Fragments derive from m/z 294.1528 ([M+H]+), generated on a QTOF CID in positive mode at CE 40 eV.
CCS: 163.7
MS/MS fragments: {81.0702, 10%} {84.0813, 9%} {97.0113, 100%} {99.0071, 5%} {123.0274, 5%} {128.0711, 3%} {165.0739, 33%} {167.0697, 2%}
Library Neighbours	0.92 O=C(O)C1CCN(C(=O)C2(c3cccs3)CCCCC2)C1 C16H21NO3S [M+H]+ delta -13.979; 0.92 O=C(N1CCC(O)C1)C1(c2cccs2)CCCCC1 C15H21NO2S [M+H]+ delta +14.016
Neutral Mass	293.1449
Candidate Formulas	C13H24FNO3S (-1.9 ppm), C16H23NO2S (+2.0 ppm), C11H18F3N5O (-2.8 ppm), C8H19F4N5O2 (-6.7 ppm); 14 CHNOPSFCl formulas within 10 ppm
Formula	C16H23NO2S
Fragments	165.0739 C10H13S+, 123.0274 C7H7S+, 97.0113 C5H5S+, 84.0813 C5H10N+, 81.0702 C6H9+
Diagnostic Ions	84.0813 = tetrahydropyridinium (piperidine type)
Groups	amide; alcohol; piperidine; thiophene
Name	1-[1-(thiophen-2-yl)cyclohexanecarbonyl]piperidin-4-ol
Smiles	O=C(N1CCC(O)CC1)C1(c2cccs2)CCCCC1
